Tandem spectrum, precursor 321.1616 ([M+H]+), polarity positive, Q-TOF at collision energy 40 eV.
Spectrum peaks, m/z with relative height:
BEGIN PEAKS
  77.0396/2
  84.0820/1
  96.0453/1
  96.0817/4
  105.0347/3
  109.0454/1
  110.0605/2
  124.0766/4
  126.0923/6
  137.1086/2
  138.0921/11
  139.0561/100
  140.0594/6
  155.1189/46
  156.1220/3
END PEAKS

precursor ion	C17H22FN2O3+
formula	C17H21FN2O3
rdbe	8
smiles	COc1ccc(CC(=O)N2CCCC3C(=O)N(C)CC32)cc1F
